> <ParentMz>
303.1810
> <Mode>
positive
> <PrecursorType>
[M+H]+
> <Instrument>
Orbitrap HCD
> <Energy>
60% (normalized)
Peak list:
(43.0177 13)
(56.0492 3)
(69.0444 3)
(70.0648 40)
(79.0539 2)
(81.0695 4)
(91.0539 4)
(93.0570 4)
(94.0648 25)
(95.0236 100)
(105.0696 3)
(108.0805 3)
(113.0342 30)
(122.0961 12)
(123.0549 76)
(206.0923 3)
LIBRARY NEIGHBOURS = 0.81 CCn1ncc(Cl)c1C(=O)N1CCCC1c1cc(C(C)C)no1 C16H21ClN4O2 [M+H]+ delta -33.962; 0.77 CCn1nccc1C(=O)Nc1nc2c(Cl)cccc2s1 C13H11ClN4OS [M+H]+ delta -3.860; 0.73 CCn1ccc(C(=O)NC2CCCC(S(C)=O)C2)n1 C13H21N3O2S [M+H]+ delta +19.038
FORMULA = C16H22N4O2
SMILES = CCc1onc(C)c1C1CCCN1C(=O)c1ccnn1CC
NAME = 5-ETHYL-4-[1-(1-ETHYL-1H-PYRAZOLE-5-CARBONYL)PYRROLIDIN-2-YL]-3-METHYL-1,2-OXAZOLE
